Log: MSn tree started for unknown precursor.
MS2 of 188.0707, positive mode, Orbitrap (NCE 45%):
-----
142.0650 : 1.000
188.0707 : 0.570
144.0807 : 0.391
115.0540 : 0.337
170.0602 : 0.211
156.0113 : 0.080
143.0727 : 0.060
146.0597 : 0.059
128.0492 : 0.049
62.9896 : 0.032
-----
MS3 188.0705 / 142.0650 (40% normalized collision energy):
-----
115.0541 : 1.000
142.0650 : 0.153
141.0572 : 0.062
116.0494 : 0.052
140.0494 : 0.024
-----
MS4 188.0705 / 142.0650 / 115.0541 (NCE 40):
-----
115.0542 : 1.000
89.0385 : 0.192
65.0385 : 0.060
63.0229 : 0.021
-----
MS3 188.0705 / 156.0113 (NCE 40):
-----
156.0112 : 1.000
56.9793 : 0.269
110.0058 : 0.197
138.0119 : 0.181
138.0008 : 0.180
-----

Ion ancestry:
C11H10NO2+, minus CH2O2 gives C10H8N+, minus CHN gives C9H7+
Q: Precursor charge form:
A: [M+H]+
Q: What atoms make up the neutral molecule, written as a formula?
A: C11H9NO2
Q: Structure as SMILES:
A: Cc1nc2ccccc2cc1C(=O)O
